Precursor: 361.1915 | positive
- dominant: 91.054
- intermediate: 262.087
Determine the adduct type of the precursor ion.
[M+H]+
exact_mass_neutral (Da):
360.1838
Possible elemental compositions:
C23H24N2O2 (+1.2 ppm), C12H26F2N4O6 (+6.1 ppm), C18H30FO4P (-6.5 ppm); 58 CHNOPSFCl formulas within 10 ppm
Formula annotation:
C23H24N2O2
Which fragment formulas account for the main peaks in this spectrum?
262.087 C17H12NO2+; 91.054 C7H7+
Informative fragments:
91.054 = benzyl/tropylium
Please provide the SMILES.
c1ccc2c(c1)c(=O)c(C(=O)N1CCCCCC1)cn2Cc1ccccc1
Identify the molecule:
3-(azepane-1-carbonyl)-1-benzyl-1,4-dihydroquinolin-4-one
MS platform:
Bruker timsTOF Pro 2
Energy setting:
40 eV
CCS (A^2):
184.1
